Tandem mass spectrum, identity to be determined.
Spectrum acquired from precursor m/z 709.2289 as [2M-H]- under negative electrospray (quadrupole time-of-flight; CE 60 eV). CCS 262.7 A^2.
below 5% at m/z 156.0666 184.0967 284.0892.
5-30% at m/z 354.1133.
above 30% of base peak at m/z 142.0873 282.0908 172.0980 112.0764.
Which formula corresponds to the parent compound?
C17H22ClNO5
Functional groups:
carboxylic acid; amide; benzene ring; aryl chloride
Structure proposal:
C1COCCC1N(CCC(=O)O)C(=O)COCc1ccccc1Cl
